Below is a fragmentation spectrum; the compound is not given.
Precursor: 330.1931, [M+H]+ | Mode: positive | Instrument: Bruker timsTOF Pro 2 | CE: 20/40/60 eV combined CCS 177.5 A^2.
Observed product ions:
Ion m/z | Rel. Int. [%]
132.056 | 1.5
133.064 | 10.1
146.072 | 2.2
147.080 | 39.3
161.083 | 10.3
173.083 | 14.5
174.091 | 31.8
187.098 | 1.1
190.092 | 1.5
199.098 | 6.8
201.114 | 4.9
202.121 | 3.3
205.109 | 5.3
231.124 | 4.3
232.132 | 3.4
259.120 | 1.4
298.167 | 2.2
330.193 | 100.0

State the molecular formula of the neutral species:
C17H23N5O2
Which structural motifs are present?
amide; methoxy; aniline nitrogen; pyridine; pyrrolidine; pyrazole
Translate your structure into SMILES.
COC1CC(C(=O)N2CCCC2)N(c2ccnc3c2cnn3C)C1
